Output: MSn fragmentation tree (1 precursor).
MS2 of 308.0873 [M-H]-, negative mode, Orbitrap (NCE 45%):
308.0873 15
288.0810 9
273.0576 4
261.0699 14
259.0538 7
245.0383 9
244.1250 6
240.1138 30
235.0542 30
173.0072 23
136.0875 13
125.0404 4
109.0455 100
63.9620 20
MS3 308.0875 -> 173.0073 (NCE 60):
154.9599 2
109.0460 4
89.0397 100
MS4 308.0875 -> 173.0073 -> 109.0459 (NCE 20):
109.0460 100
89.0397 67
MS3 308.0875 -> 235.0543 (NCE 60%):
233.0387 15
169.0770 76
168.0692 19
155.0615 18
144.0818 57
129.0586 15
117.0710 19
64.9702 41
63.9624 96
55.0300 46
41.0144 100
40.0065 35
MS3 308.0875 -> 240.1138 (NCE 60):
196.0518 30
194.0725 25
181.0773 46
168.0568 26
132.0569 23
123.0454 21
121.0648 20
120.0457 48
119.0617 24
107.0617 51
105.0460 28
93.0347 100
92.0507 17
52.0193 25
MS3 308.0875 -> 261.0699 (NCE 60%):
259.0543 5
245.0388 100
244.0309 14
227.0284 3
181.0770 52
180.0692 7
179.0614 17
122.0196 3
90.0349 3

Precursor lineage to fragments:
C14H15FN3O2S- -(C7H9N3)-> C7H6FO2S- -(O2S)-> C7H6F-
C14H15FN3O2S- -(CH2FN)-> C13H13N2O2S-
MolecularFormula: C14H16FN3O2S
Which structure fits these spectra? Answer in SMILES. Cc1ccc(S(=O)(=O)Nc2c3c(nn2C)CCC3)c(F)c1
